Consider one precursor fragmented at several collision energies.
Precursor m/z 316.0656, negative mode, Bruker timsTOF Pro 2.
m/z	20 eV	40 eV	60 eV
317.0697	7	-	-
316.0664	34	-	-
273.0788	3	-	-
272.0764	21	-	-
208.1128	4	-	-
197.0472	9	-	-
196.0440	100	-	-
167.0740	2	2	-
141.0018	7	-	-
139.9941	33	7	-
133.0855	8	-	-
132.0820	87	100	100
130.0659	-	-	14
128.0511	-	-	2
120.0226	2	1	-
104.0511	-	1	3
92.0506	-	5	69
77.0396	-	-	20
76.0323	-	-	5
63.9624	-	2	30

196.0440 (C9H10NO2S-) rules the low-energy spectrum, and 132.0820 (C9H10N-) rules the high-energy one.
Ion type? [M-H]-. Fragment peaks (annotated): 272.0764 C15H14NO2S-, 196.0440 C9H10NO2S-, 139.9941 C6H4O2S-, 132.0820 C9H10N-, 130.0659 C9H8N-, 92.0506 C6H6N-, 77.0396 C6H5-, 63.9624 O2S-. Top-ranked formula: C16H15NO4S. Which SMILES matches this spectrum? C=CCN(c1ccccc1)S(=O)(=O)c1cccc(C(=O)O)c1.
